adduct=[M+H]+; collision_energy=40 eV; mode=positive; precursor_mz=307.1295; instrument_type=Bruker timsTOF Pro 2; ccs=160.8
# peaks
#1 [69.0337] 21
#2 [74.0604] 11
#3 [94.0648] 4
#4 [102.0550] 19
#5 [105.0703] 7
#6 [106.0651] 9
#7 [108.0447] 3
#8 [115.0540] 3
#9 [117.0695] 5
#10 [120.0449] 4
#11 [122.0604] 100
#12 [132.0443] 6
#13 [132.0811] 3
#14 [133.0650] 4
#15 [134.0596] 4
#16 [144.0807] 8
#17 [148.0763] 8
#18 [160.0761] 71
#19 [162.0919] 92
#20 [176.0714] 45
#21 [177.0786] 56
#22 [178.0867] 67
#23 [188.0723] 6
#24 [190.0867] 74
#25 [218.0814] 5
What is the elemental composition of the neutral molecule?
C15H18N2O5
Predicted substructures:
carboxylic acid; amide; lactam; benzene ring
Annotation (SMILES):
CN(CC(=O)O)C(=O)COc1ccc(N2CCCC2=O)cc1
What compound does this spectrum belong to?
2-{N-methyl-2-[4-(2-oxopyrrolidin-1-yl)phenoxy]acetamido}acetic acid
